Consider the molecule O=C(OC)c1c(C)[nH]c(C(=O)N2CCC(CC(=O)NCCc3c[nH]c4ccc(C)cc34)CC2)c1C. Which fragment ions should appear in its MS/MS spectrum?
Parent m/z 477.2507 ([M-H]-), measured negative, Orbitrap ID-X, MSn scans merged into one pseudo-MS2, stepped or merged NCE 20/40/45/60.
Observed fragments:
ion at 141.103, 1000 [C7H13N2O-]
ion at 41.998, 926 [CNO-]
ion at 298.192, 848 [C18H24N3O-]
ion at 477.250, 51 [C27H33N4O4-]
ion at 445.225, 26 [C26H29N4O3-]
